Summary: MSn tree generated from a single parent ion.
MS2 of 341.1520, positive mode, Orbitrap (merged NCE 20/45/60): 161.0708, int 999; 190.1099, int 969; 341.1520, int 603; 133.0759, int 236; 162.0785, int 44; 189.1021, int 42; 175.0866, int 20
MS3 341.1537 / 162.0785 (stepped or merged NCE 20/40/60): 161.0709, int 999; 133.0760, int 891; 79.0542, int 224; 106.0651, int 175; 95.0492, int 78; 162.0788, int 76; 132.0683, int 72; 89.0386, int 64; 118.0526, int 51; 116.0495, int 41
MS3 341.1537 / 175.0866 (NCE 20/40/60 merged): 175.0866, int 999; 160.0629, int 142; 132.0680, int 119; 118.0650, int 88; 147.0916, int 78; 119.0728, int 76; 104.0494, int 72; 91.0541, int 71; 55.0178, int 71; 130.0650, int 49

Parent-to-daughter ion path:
C16H25N2O4S+, minus C7H15O3S gives C9H10N2O+
C16H25N2O4S+, minus C6H14O3S gives C10H11N2O+
adduct: [M+H]+
formula: C16H24N2O4S
smiles: O=C1CCc2cc(NS(=O)(=O)CCOC(C)C)ccc2N1CC
